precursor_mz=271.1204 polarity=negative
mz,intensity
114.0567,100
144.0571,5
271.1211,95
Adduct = [M-H]-
Formula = C14H16N4O2
Groups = carboxylic acid; tertiary amine; benzene ring; pyrrolidine
Smiles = O=C(O)C1CCCN1Cc1cnn(-c2ccccc2)n1
Instrument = Bruker timsTOF Pro 2
Collision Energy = 20 eV
Ccs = 171.8
